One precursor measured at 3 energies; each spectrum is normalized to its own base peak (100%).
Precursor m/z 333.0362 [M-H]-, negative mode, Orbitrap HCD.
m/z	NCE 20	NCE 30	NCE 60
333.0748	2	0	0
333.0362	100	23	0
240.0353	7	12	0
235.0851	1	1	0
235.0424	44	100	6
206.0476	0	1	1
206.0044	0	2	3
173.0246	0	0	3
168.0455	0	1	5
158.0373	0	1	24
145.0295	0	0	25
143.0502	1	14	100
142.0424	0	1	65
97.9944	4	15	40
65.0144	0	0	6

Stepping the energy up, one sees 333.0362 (C15H13N2O3S2-) lose its lead to 143.0502 (C10H7O-).
Question: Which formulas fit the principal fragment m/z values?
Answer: 235.0424 C12H11O3S-; 143.0502 C10H7O-; 142.0424 C10H6O-; 97.9944 C3H2N2S-
Question: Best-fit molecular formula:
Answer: C15H14N2O3S2
Question: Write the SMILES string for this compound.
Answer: CCOc1ccc(S(=O)(=O)Nc2nccs2)c2ccccc12
